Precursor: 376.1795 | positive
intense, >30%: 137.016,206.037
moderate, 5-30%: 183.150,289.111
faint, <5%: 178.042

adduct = [M+H]+
candidate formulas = C12H24F3N5O5 (-1.9 ppm), C20H26ClN3O2 (+2.3 ppm), C13H23ClFN9O (+6.4 ppm); 73 CHNOPSFCl formulas within 10 ppm
formula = C20H26ClN3O2
fragments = 289.111 C16H18ClN2O+; 206.037 C11H9ClNO+; 183.150 C10H19N2O+; 178.042 C10H9ClN+
smiles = C(C)NC(=O)CC1CCCCN1Cc1nc(C)c(-c2ccc(Cl)cc2)o1
instrument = Bruker timsTOF Pro 2
collision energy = 40 eV
ccs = 196.7
